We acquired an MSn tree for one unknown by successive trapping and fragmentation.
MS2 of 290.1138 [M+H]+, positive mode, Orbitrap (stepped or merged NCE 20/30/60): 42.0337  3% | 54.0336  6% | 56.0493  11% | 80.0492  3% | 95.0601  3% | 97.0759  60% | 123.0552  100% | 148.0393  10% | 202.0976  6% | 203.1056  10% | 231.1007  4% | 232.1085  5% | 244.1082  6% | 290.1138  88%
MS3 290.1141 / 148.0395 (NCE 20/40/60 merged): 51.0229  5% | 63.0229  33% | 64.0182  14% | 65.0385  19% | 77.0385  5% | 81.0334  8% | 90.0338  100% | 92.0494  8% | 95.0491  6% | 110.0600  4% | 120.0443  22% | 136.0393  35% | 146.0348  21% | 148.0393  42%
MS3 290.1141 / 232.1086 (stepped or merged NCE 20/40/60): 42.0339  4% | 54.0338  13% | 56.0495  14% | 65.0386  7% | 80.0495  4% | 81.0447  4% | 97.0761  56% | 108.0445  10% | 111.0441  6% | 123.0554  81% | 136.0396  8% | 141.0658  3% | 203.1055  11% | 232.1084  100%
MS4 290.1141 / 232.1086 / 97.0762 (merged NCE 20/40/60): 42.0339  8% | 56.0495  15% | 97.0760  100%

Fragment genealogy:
C14H16N3O4+, minus C6H10N2O2 gives C8H6NO2+
C14H16N3O4+, minus C2H2O2 gives C12H14N3O2+, minus C7H5NO2 gives C5H9N2+
What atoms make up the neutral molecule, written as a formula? C14H15N3O4
Inferred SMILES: Cc1cc(C(=O)Nc2cccc(OCC(=O)O)c2)n(C)n1
